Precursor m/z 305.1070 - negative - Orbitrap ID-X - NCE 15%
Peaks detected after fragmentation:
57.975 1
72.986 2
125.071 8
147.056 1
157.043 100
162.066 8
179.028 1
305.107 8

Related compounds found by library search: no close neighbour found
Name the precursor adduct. [M-H]-
What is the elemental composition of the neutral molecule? C14H18N4O2S
Canonical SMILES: Cc1cc(C)n(NC(=S)NC(=O)CC(C)C)c(=O)c1C#N
